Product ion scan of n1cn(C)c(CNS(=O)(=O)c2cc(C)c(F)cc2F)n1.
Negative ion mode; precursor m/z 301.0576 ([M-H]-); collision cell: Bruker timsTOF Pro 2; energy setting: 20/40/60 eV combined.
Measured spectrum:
# dominant, >30%
301.0588 [C11H11F2N4O2S-] / 173.0083 [C7H6FO2S-]
# intermediate, 5-30%
190.0789 / 127.0369 [C7H5F2-] / 109.0468 / 107.0309
# minor, <5%
198.0033 [C8H5FNO2S-] / 190.9980 [C7H5F2O2S-] / 171.9994 / 134.0400
